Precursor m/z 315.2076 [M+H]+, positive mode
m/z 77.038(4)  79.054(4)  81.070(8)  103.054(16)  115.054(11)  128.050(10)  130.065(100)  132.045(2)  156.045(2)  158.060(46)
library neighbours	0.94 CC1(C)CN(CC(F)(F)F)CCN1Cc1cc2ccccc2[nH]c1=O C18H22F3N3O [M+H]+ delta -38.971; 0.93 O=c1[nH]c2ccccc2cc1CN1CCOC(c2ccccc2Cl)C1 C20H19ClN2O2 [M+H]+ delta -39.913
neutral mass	314.1994
formula	C19H26N2O2
fragments	158.060 C10H8NO+; 130.065 C9H8N+; 128.050 C9H6N+; 81.070 C6H9+; 77.038 C6H5+
smiles	c1ccc2cc(CNC(C)(CO)C3CCCCC3)c(O)nc2c1
instrument	Bruker timsTOF Pro 2
collision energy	60 eV
ccs	179.5
